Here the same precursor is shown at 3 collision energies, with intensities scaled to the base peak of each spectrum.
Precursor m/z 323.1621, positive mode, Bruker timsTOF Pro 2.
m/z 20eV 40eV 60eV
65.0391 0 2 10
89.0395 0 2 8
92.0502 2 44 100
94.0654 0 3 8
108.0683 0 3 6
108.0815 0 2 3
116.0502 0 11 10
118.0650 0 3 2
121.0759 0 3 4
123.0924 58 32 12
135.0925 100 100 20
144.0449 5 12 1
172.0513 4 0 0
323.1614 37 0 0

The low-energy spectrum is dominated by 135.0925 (C8H11N2+), the high-energy spectrum by 92.0502 (C6H6N+).
Q: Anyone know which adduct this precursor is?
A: [M+H]+
Q: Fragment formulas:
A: 135.0925 C8H11N2+, 123.0924 C7H11N2+, 116.0502 C8H6N+, 92.0502 C6H6N+
Q: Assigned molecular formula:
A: C17H18N6O
Q: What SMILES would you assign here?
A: CN(C)c1ncccc1CNC(=O)c1cccc(-n2ccnn2)c1
Q: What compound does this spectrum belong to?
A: N-{[2-(dimethylamino)pyridin-3-yl]methyl}-3-(1H-1,2,3-triazol-1-yl)benzamide
